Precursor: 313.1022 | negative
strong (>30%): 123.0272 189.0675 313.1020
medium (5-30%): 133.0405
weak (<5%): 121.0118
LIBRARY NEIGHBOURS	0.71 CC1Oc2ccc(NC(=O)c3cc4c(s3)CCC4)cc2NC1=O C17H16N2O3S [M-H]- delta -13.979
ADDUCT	[M-H]-
NEUTRAL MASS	314.1089
FORMULA	C17H18N2O2S
PRECURSOR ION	C17H17N2O2S-
FRAGMENTS	189.0675 C10H9N2O2-, 133.0405 C7H5N2O-, 123.0272 C7H7S-
RDBE	10
SMILES	CCC(=O)Nc1cccc(NC(=O)c2cc3c(s2)CCC3)c1
INSTRUMENT	Bruker timsTOF Pro 2
COLLISION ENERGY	20/40/60 eV combined
CCS	184.5
